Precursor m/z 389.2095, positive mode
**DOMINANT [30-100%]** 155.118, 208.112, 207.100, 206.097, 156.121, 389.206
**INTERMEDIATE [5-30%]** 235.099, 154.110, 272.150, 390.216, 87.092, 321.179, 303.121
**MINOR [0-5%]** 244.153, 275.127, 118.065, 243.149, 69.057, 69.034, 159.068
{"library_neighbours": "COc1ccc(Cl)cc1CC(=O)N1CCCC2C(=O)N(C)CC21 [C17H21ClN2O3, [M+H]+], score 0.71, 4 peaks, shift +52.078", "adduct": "[M]+", "formula": "C24H27N3O2", "fragments": "272.150 C16H20N2O2+, 235.099 C16H13NO+, 208.112 C15H14N+, 207.100 C10H13N3O2+, 206.097 C15H12N+, 155.118 C8H15N2O+, 154.110 C8H14N2O+, 87.092 C4H11N2+", "groups": "amide, aniline nitrogen, benzene ring, piperazine", "smiles": "O=C(C1CC1)N1CCN(C(=O)C(c2ccccc2)N2CCc3ccccc32)CC1", "instrument": "Orbitrap ID-X", "collision_energy": "NCE 20%"}
